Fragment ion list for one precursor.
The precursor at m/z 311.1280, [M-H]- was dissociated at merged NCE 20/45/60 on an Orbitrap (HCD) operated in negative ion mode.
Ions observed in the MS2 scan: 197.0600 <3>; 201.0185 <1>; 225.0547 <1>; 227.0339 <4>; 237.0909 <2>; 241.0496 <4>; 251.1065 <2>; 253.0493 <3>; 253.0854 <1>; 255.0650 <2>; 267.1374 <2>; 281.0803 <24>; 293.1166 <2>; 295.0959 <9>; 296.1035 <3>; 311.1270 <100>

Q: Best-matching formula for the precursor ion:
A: C19H19O4-
Q: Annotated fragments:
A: 295.0959 C18H15O4-, 281.0803 C17H13O4-, 241.0496 C14H9O4-
Q: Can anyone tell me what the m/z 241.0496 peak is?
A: C14H9O4-
Q: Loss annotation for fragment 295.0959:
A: CH4
Q: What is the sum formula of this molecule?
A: C19H20O4
Q: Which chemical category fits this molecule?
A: Phenylpropanoids and polyketides > Coumarins and derivatives > Pyranocoumarins
Q: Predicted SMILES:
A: C=CC(C)(C)c1c2c(c(O)c3ccc(=O)oc13)C=CC(C)(C)O2
Q: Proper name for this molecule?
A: nor-Dentatin
Q: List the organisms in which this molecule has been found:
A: Clausena excavata, Citrus trifoliata, Paramignya monophylla, Clausena harmandiana and 7 more
